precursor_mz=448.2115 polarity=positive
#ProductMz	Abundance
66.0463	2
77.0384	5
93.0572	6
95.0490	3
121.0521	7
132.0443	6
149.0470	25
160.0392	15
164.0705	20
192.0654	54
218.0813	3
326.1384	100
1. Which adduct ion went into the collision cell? [M+H]+
2. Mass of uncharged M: 447.2046
3. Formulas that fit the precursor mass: C15H36Cl2N7O2P (-0.7 ppm), C27H29NO5 (-0.8 ppm), C28H33NS2 (-2.7 ppm), C16H31F2N3O9 (+3.1 ppm); 73 CHNOPSFCl formulas within 5 ppm
4. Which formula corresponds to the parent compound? C27H29NO5
5. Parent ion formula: C27H30NO5+
6. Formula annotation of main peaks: 326.1384 C19H20NO4+, 192.0654 C10H10NO3+, 164.0705 C9H10NO2+, 160.0392 C9H6NO2+, 149.0470 C8H7NO2+, 132.0443 C8H6NO+, 121.0521 C7H7NO+, 93.0572 C6H7N+
7. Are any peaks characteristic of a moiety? 77.0384 = phenyl
8. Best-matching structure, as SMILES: C(=O)(OC)C1=C(C)NC2=C(C(=O)CC(c3ccc(OC)cc3)C2)C1c1ccc(OCC)cc1
9. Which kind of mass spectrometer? Orbitrap ID-X, MSn scans merged into one pseudo-MS2
10. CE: merged NCE 15/20/40/60
